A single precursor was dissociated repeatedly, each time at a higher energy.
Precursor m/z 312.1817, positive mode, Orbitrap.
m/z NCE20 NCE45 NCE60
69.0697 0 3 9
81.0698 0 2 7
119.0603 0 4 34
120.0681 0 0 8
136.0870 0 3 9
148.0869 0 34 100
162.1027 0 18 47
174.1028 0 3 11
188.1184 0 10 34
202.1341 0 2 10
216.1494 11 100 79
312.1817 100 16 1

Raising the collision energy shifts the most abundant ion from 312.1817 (C17H22N5O+) to 148.0869 (C8H10N3+).
Which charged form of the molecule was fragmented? [M+H]+
Interpreted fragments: 216.1494 C13H18N3+; 188.1184 C11H14N3+; 174.1028 C10H12N3+; 162.1027 C9H12N3+; 148.0869 C8H10N3+; 119.0603 C7H7N2+
Q: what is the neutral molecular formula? C17H21N5O
Proposed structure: c1(C2CC2)nccc(N2CCC(COc3cnccn3)CC2)n1
